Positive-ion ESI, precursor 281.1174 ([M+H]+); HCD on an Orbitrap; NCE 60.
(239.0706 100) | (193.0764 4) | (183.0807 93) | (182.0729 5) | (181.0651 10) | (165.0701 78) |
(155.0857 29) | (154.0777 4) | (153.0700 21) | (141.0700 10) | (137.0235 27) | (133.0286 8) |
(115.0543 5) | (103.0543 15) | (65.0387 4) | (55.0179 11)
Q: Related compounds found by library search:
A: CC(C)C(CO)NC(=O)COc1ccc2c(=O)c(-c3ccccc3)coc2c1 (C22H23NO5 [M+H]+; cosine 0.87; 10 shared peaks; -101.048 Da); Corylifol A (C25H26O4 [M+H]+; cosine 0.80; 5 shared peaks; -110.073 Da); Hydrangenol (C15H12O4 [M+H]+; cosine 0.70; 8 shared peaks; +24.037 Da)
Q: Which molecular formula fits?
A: C18H16O3
Q: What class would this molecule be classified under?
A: Isoflavonoids / Isoflav-2-enes
Q: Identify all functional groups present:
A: benzene ring
Q: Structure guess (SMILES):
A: O(c1ccc2c(=O)c(-c3ccccc3)coc2c1)C(C)C
Q: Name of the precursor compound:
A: ipriflavone
